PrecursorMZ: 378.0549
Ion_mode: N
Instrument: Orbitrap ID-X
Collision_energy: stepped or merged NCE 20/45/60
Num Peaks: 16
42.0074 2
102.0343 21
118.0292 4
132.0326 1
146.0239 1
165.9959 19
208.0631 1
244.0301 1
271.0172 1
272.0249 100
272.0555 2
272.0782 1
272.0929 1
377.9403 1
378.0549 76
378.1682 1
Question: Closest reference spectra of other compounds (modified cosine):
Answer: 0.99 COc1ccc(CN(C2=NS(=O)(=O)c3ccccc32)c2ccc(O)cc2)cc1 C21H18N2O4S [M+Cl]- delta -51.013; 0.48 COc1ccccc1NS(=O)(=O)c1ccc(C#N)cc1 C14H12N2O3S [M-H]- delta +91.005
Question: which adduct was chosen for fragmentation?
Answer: [M-H]-
Question: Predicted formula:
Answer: C19H13N3O4S
Question: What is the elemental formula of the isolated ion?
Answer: C19H12N3O4S-
Question: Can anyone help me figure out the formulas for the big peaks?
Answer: 272.0249 C13H8N2O3S-; 165.9959 C7H4NO2S-; 118.0292 C7H4NO-; 102.0343 C7H4N-
Question: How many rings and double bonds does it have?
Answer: 15
Question: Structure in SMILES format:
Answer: O=C(Oc1ccc(NC2=NS(=O)(=O)c3ccccc32)cc1)c1cccnc1
